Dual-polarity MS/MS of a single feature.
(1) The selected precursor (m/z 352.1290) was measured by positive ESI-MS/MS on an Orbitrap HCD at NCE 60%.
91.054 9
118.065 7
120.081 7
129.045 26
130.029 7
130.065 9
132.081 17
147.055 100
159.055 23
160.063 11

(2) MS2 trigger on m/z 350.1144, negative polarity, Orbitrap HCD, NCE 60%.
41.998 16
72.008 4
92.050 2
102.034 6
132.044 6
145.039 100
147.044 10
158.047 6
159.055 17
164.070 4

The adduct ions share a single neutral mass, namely 351.1217 from 352.1290 as [M+H]+; 351.1217 from 350.1144 as [M-H]-.
1. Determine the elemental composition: C19H17N3O4
2. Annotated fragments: from the [M-H]- precursor, 41.998 CNO-
3. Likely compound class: Amino acids, peptides, and analogues
4. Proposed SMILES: O=C(Cn1cnc2ccccc2c1=O)NC(Cc1ccccc1)C(=O)O
